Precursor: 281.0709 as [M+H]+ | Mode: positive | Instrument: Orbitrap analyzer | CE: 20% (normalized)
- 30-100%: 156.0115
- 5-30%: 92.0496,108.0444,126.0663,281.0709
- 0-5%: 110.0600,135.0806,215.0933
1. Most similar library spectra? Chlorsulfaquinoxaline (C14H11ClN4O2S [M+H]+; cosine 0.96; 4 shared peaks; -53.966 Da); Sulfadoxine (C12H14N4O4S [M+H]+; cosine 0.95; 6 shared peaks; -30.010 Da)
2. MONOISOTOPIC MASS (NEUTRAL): 280.0630
3. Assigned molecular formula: C11H12N4O3S
4. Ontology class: Benzenoids > Benzene and substituted derivatives > Benzenesulfonamides
5. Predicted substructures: methoxy; aniline nitrogen; sulfonamide; benzene ring
6. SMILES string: COc1nccnc1NS(=O)(=O)c1ccc(N)cc1
7. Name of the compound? Sulfalene
